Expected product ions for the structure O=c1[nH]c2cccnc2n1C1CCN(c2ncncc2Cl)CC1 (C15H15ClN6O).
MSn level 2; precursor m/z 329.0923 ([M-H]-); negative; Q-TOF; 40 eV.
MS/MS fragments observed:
92.0251 , 0.089 = C4H2N3-
128.0027 , 0.386 = C4H3ClN3-
132.0549 , 0.052 = C7H6N3-
132.0580 , 0.098
133.0279 , 0.141
134.0359 , 1.000 = C6H4N3O-
146.0735 , 0.213
188.0829 , 0.311 = C10H10N3O-
CCS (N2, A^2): 179.5
